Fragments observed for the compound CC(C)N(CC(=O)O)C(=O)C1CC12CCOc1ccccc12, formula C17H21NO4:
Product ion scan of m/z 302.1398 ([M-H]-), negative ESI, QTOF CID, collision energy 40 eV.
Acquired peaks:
m/z 83.0513; RelativeIntensity 6; annotation C5H7O- / m/z 93.0344; RelativeIntensity 15; annotation C6H5O- / m/z 106.0406; RelativeIntensity 17; annotation C7H6O- / m/z 107.0499; RelativeIntensity 7; annotation C7H7O- / m/z 128.0630; RelativeIntensity 8; annotation C10H8- /
m/z 129.0720; RelativeIntensity 7; annotation C10H9- / m/z 131.0488; RelativeIntensity 30; annotation C9H7O- / m/z 132.0607; RelativeIntensity 18 / m/z 133.0671; RelativeIntensity 100; annotation C9H9O- / m/z 145.0663; RelativeIntensity 11; annotation C10H9O- /
m/z 156.0574; RelativeIntensity 10; annotation C11H8O- / m/z 157.0663; RelativeIntensity 80; annotation C11H9O- / m/z 159.0796; RelativeIntensity 65; annotation C11H11O- / m/z 160.0897; RelativeIntensity 8; annotation C11H12O- / m/z 161.0984; RelativeIntensity 7; annotation C11H13O- /
m/z 173.0983; RelativeIntensity 7; annotation C12H13O- / m/z 185.0604; RelativeIntensity 62; annotation C12H9O2- / m/z 199.0734; RelativeIntensity 12 / m/z 200.0719; RelativeIntensity 8; annotation C12H10NO2- / m/z 230.1177; RelativeIntensity 13; annotation C14H16NO2-
